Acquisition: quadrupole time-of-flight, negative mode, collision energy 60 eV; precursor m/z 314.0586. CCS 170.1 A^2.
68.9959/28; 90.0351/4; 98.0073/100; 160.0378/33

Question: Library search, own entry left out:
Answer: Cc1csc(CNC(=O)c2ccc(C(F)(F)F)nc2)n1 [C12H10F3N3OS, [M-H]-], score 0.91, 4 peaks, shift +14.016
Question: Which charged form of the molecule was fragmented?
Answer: [M-H]-
Question: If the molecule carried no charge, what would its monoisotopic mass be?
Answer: 315.0653
Question: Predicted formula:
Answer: C13H12F3N3OS
Question: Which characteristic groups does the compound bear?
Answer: amide, pyridine, thiazole, trifluoromethyl
Question: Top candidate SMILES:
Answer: Cc1csc(CNC(=O)c2ccc(C(F)(F)F)nc2C)n1
